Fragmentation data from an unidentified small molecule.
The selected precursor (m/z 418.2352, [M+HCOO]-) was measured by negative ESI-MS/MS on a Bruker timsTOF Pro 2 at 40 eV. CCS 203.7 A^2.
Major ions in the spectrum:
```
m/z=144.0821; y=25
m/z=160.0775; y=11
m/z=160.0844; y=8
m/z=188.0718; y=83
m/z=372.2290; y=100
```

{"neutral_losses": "CH2O2 (formic acid from the adduct) to 372.2290", "formula": "C21H31N3O3", "smiles": "c1(C)cc(C)cc(C(=O)NCC(=O)N2CCC(CN3CCOCC3)CC2)c1", "name": "3,5-dimethyl-N-(2-{4-[(morpholin-4-yl)methyl]piperidin-1-yl}-2-oxoethyl)benzamide"}
